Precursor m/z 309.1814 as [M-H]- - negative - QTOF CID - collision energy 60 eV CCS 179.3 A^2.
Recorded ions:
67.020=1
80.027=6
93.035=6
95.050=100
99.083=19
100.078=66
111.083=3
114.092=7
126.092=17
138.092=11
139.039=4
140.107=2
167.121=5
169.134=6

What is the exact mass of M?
310.1893
Which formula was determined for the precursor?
C16H25N2O4-
Which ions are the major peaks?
100.078 C5H10NO-; 99.083 C6H11O-; 95.050 C6H7O-
What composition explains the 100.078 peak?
C5H10NO-
Fragment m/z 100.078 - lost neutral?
C11H15NO3
Based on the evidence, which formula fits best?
C16H26N2O4
Rings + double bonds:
5
List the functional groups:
carboxylic acid, amide, piperazine
Translate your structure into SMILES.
CC(C)(C)C(=O)N1CCN(C(=O)CC2(CC(=O)O)CC2)CC1
